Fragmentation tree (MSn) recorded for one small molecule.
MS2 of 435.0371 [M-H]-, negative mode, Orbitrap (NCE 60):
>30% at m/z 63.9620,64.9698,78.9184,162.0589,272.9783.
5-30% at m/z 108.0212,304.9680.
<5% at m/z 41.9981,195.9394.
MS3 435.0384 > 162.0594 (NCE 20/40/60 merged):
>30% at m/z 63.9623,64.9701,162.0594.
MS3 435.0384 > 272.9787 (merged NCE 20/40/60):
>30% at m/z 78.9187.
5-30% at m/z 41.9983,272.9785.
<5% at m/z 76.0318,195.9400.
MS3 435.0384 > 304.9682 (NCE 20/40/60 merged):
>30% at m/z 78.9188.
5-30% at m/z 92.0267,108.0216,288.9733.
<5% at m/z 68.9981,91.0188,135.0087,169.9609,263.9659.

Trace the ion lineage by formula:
C19H20BrN2O3S- -(C13H8BrNO)-> C6H12NO2S-
C19H20BrN2O3S- -(C6H12NO2S)-> C13H8BrNO-
FORMULA: C19H21BrN2O3S
CLASS: Anilides
SMILES: O=C(Nc1cccc(Br)c1)c1cccc(S(=O)(=O)N2CCCCCC2)c1
NAME: AK-7
